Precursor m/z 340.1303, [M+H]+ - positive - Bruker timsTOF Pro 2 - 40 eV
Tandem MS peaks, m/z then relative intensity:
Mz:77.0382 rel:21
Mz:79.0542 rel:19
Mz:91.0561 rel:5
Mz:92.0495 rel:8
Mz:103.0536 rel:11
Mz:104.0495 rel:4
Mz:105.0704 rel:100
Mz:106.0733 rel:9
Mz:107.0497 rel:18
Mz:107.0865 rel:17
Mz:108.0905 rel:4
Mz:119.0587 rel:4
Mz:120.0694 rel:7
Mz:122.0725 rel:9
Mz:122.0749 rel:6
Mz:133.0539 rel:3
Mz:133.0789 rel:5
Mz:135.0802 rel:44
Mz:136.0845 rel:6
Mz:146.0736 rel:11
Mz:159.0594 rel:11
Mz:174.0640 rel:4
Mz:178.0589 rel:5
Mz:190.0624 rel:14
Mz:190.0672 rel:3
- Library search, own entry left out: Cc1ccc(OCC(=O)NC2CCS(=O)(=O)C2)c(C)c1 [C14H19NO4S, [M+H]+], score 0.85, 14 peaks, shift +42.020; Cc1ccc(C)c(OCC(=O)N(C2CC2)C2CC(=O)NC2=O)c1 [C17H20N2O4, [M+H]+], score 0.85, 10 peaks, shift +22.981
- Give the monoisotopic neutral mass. 339.1219
- Empirical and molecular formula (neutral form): C18H17N3O4
- Precursor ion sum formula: C18H18N3O4+
- Predicted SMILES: O=C(COc1cc(C)ccc1C)Nc1cccc(-c2noc(=O)[nH]2)c1
- Identity: 2-(2,5-dimethylphenoxy)-N-[3-(5-oxo-4,5-dihydro-1,2,4-oxadiazol-3-yl)phenyl]acetamide
